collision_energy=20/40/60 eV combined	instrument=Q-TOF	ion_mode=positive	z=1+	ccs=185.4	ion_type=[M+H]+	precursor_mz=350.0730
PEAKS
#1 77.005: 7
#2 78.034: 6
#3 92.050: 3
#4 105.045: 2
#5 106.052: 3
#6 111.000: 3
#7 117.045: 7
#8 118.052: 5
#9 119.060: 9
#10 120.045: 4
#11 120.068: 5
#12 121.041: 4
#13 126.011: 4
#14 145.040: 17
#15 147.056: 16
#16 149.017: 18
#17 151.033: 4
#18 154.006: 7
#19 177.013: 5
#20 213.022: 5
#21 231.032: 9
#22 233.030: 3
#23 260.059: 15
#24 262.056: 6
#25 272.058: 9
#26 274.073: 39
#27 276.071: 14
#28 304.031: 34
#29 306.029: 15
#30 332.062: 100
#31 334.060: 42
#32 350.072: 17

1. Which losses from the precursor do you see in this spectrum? H2O (water) to 332.062
2. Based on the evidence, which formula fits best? C16H16ClN3O2S
3. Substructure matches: amide, benzene ring, pyridine, aryl chloride
4. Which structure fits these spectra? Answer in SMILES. c1ccc(Cl)cc1NC(=O)c1ccc(N2CCS(=O)CC2)nc1
